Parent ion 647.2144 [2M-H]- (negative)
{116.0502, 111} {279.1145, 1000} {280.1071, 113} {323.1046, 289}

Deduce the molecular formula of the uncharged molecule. C18H16N2O4
Key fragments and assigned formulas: 323.1046 C18H15N2O4-; 279.1145 C17H15N2O2-; 116.0502 C8H6N-
Connectivity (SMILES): COc1ccc(C(NC(=O)c2cc3ccccc3[nH]2)C(=O)O)cc1
Instrument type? Bruker timsTOF Pro 2
CE: 20/40/60 eV combined
CCS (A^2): 256.3
